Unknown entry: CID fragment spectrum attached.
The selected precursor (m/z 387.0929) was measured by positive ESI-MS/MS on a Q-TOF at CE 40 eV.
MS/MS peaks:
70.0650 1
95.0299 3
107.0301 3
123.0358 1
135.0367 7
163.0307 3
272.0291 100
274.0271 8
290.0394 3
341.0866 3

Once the [M+H]+ adduct is accounted for, M = 387.0929 - 1.0073 = 386.0856 Da.
Formula: C18H15FN4O3S, +1.9 ppm, RDBE 13 (one of 185 candidates at 10 ppm).
The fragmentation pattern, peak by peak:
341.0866 C17H14FN4OS+, loss of formic acid (or H2O + CO) (CH2O2)
274.0271 C12H8N3O3S+, loss of C6H8FN
272.0291 C13H7FN3OS+, loss of C5H9NO2
Substructure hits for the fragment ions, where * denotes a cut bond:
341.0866 *C1CCCN1C(=O)c1nc(-c2cccs2)n(-c2cccc(F)c2)n1
272.0291 *C(=O)c1nc(-c2cccs2)n(-c2cccc(F)c2)n1
Everything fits (2R)-1-[1-(3-fluorophenyl)-5-(thiophen-2-yl)-1H-1,2,4-triazole-3-carbonyl]pyrrolidine-2-carboxylic acid, C18H15FN4O3S, SMILES O=C(O)C1CCCN1C(=O)c1nc(-c2cccs2)n(-c2cccc(F)c2)n1.
